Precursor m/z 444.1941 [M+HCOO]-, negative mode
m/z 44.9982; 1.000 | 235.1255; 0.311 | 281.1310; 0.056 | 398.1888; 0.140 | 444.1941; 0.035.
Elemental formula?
C22H26FN3O3
Main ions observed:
398.1888 C22H25FN3O3-, 235.1255 C13H16FN2O-
What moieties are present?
amide, methoxy, urea, benzene ring, piperidine, aryl fluoride
Molecular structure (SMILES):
COc1cccc(CNC(=O)N2CCC(C(=O)NCc3ccc(F)cc3)CC2)c1
Instrument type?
Orbitrap ID-X
Collision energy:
15% (normalized)
